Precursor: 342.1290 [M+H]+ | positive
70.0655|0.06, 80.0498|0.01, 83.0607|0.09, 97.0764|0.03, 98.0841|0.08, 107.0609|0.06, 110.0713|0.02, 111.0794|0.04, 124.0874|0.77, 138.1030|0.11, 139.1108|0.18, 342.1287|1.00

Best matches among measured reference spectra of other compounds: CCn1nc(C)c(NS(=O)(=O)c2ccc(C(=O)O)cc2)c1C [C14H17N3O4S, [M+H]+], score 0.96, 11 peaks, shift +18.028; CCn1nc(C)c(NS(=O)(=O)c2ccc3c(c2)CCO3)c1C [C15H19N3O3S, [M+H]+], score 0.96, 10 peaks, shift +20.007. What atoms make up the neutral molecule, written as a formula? C15H20FN3O3S. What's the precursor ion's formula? C15H21FN3O3S+. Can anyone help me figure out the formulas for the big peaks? 138.1030 C7H12N3+; 124.0874 C6H10N3+; 107.0609 C6H7N2+; 97.0764 C5H9N2+. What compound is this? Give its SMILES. CCn1nc(C)c(NS(=O)(=O)c2ccc(OC)c(F)c2C)c1C. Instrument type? Bruker timsTOF Pro 2. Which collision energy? 20/40/60 eV combined. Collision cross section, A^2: 178.4.
